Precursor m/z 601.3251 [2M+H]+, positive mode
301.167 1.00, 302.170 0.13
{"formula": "C16H20N4O2", "instrument": "Bruker timsTOF Pro 2", "collision_energy": "20 eV", "ccs": "237.2"}
